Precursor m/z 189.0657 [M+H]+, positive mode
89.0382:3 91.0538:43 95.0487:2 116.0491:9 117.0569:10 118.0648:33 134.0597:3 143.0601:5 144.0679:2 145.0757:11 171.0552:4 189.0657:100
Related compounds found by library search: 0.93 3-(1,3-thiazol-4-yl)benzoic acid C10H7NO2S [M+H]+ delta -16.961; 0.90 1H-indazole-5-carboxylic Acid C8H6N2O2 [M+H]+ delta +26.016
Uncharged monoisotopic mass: 188.0586
Possible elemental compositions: C10H8N2O2 (-0.8 ppm), C7H12ClF3 (+2.5 ppm), C5H9ClN6 (+3.7 ppm)
Neutral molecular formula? C10H8N2O2
2D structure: O=C(O)c1ccc(-c2cnc[nH]2)cc1
Can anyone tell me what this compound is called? 4-(1H-Imidazol-4-yl)benzoic Acid
Instrument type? Orbitrap ID-X
CE: merged NCE 20/45/60
